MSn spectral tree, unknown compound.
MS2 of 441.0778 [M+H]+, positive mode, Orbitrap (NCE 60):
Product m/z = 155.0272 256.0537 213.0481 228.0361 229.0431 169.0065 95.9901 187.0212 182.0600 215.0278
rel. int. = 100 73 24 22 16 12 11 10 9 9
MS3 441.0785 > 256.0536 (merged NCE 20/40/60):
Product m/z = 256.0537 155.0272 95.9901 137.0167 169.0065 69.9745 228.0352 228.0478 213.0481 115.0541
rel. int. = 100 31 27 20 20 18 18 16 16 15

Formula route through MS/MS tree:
C21H18ClN4O3S+ -(C8H8ClNO2)-> C13H10N3OS+
Question: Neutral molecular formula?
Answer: C21H17ClN4O3S
Question: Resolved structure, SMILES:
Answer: COc1ccc(Cl)cc1NC(=O)Cn1nc(-c2ccccc2)c2sc(C)nc2c1=O
